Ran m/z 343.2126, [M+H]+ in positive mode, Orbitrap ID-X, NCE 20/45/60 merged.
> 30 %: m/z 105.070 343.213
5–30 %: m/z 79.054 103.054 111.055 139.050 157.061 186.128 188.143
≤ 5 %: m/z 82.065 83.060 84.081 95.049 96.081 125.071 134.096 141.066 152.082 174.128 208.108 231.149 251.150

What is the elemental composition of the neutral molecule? C19H26N4O2. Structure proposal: C1(CNC(=O)C2=NN(C)C(=O)CC2)CCN(CCc2ccccc2)C1.
